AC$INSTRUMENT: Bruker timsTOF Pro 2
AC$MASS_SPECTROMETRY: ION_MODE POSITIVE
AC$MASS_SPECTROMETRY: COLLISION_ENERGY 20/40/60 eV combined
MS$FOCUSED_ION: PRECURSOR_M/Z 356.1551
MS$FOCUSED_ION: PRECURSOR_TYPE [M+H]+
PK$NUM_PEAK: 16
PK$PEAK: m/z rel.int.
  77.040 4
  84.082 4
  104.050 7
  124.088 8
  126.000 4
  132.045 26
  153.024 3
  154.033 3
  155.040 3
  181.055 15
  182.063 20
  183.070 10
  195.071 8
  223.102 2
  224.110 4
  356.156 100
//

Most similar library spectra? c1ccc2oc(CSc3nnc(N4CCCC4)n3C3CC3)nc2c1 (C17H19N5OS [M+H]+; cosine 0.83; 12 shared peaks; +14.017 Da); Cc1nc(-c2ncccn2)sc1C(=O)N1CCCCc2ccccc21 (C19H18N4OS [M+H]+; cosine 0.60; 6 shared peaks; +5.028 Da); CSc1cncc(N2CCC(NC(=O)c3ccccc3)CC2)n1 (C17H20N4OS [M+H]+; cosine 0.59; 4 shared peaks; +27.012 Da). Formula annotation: C18H21N5OS. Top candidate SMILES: c1ccc2oc(CSc3nnc(N4CCCCC4)n3C3CC3)nc2c1.
